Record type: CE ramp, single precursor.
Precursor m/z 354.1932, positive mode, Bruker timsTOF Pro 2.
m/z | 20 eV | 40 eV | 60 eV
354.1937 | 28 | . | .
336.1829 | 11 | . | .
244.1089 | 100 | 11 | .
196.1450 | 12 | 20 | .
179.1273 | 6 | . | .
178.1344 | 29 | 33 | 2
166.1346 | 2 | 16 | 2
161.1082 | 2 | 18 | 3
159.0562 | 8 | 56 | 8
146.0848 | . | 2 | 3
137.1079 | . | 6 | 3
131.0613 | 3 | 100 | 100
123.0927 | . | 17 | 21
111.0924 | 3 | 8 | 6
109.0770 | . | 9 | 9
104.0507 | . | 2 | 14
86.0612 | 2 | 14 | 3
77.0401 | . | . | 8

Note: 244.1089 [C13H14N3O2+] is the top peak at low CE, replaced by 131.0613 [C8H7N2+] once the energy is high.
{"adduct": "[M+H]+", "fragments": "336.1829 C19H22N5O+; 244.1089 C13H14N3O2+; 196.1450 C10H18N3O+; 178.1344 C10H16N3+; 166.1346 C9H16N3+; 161.1082 C10H13N2+; 159.0562 C9H7N2O+; 131.0613 C8H7N2+", "formula": "C19H23N5O2", "smiles": "Cc1nn(C)c(C)c1C1OCCC1NC(=O)Cc1n[nH]c2ccccc12"}
